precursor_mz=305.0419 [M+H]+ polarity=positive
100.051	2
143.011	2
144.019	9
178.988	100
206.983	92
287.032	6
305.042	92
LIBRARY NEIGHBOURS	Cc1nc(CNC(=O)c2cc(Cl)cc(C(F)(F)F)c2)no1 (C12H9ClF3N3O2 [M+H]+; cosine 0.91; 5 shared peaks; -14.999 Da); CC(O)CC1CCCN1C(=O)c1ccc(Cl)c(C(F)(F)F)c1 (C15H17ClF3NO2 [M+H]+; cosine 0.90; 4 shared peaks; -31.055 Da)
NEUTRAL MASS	304.0339
FORMULA	C11H8ClF3N4O
SMILES	Cn1cnnc1NC(=O)c1cc(Cl)cc(C(F)(F)F)c1
INSTRUMENT	Bruker timsTOF Pro 2
COLLISION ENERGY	stepped 20/40/60 eV
CCS	166.0
